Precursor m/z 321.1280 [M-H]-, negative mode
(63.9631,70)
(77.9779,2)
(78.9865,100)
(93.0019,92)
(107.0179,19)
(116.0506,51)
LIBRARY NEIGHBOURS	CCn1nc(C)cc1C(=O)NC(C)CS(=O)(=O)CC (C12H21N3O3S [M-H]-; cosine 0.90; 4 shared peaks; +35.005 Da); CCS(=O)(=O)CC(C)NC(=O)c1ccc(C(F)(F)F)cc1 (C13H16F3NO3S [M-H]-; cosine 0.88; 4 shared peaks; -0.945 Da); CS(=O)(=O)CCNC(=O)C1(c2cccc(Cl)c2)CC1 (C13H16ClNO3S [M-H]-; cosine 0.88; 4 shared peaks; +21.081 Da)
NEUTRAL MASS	322.1351
CANDIDATE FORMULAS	C16H22N2O3S (+0.5 ppm), C16H19F5O (-1.0 ppm), C21H19FO2 (-5.1 ppm), C13H24Cl2N4O (+7.9 ppm), C12H24ClN4O2P (+8.5 ppm); 46 CHNOPSFCl formulas within 10 ppm
FORMULA	C16H22N2O3S
GROUPS	amide; sulfone; benzene ring; indole
SMILES	CCS(=O)(=O)CC(C)NC(=O)CCn1ccc2ccccc21
INSTRUMENT	Bruker timsTOF Pro 2
COLLISION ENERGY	40 eV
CCS	178.8
